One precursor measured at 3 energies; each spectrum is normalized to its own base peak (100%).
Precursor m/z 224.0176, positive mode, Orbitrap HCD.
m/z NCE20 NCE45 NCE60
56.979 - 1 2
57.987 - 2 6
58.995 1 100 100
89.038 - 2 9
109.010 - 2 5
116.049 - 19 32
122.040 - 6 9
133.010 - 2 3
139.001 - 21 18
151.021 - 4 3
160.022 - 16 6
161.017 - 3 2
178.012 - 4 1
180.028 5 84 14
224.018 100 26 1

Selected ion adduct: [M+H]+
What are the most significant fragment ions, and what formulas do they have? 180.028 C9H7FNS+; 160.022 C9H6NS+
Which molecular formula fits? C10H6FNO2S
Any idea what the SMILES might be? c1nc(-c2ccccc2F)sc1C(=O)O
